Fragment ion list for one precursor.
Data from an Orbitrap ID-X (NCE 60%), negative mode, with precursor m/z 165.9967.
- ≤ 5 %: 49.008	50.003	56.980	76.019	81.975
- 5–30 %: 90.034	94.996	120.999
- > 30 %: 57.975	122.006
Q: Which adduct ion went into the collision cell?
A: [M-H]-
Q: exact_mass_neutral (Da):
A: 167.0041
Q: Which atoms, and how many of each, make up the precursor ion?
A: C7H4NO2S-
Q: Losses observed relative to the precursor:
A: CO2 (carbon dioxide) to 122.006
Q: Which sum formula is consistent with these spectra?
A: C7H5NO2S
Q: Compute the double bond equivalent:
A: 6
Q: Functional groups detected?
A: carboxylic acid; thiophene
Q: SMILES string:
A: O=C(O)c1cc2ccsc2[nH]1
